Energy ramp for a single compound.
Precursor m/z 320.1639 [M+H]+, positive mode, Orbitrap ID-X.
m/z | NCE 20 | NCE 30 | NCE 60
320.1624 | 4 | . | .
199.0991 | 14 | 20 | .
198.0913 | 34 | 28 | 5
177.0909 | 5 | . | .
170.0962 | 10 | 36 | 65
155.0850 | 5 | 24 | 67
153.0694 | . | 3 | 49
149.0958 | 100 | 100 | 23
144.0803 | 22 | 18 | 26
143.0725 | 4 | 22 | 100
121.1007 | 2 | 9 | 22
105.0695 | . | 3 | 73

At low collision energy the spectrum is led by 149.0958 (C10H13O+); at high energy, 143.0725 (C10H9N+) takes over.
1. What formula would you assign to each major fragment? 199.0991 C13H13NO+; 198.0913 C13H12NO+; 170.0962 C12H12N+; 149.0958 C10H13O+; 144.0803 C10H10N+; 143.0725 C10H9N+; 121.1007 C9H13+; 105.0695 C8H9+
2. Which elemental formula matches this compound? C21H21NO2
3. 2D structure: Cc1ccc(OC(C)C(=O)Nc2ccc3ccccc3c2)c(C)c1
4. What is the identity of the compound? 2-(2,4-dimethylphenoxy)-N-(2-naphthyl)propanamide
